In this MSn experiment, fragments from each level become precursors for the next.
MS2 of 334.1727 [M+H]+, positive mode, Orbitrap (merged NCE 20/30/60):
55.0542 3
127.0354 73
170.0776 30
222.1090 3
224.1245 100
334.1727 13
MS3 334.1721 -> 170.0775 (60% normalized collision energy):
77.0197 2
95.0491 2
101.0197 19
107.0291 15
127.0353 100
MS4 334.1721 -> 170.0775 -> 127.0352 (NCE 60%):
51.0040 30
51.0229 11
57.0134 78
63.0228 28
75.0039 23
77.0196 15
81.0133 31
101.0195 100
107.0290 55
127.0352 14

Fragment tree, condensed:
C18H22F2N3O+ -(C9H12N2O)-> C9H10F2N+ -(C2H5N)-> C7H5F2+
What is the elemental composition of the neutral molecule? C18H21F2N3O. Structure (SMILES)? Cc1cnc(OCC2CCCN(Cc3cc(F)cc(F)c3)C2)nc1.
